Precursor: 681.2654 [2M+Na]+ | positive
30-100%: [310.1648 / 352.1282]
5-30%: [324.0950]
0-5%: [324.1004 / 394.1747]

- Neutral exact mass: 329.1376
- Give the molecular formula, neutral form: C17H19N3O4
- Substructures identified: ester, amide, methoxy, benzene ring, pyrazole
- Which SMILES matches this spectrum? COC(=O)C1(NC(=O)c2cc(=O)n(-c3ccc(C)cc3)[nH]2)CCC1
- Molecule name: methyl 1-[1-(4-methylphenyl)-5-oxo-2,5-dihydro-1H-pyrazole-3-amido]cyclobutane-1-carboxylate
- Which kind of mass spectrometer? Bruker timsTOF Pro 2
- Energy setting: 60 eV
- Collision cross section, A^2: 262.0
